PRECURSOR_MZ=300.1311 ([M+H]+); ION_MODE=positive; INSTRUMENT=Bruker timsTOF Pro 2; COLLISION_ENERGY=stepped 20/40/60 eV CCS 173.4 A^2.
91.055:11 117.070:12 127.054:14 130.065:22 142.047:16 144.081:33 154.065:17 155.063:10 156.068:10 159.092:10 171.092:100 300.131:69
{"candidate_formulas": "C17H15F2N3 (+1.4 ppm), C12H13N9O (-1.6 ppm), C11H17N5O5 (+2.9 ppm), C11H17F4N3O2 (-6.2 ppm), C11H18ClN7O (-7.7 ppm); 32 CHNOPSFCl formulas within 10 ppm", "formula": "C17H15F2N3", "precursor_ion": "C17H16F2N3+", "smiles": "Cc1cccc(-c2[nH]ncc2CNc2ccc(F)cc2F)c1"}
